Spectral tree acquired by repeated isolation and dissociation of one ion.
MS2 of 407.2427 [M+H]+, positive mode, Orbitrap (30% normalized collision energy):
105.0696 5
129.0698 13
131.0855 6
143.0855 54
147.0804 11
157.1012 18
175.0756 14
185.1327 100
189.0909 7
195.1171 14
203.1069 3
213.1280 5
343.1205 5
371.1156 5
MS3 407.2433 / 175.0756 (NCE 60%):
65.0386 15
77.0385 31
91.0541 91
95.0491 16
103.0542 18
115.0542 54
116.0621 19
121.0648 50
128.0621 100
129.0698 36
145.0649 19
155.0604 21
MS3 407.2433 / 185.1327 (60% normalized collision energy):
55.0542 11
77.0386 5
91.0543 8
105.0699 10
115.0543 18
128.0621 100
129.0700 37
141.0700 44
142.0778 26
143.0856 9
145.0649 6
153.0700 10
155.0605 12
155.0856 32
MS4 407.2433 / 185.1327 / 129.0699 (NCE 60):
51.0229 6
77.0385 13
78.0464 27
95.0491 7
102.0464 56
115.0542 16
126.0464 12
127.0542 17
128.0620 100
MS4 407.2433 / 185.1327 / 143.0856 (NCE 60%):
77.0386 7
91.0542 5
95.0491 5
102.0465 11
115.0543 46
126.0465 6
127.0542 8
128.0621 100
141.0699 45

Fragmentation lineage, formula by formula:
C23H35O6+, minus C12H24O4 gives C11H11O2+
C23H35O6+, minus C9H18O6 gives C14H17+, minus C4H8 gives C10H9+
C23H35O6+, minus C9H18O6 gives C14H17+, minus C3H6 gives C11H11+
Formula: C23H34O6
Class: Prenol lipids / Terpene lactones
Smiles: O(CCCC(C)C1=C(C)CC2OC(=O)C(=C)C2C1OC(=O)CC(C)CC)C(C)=O
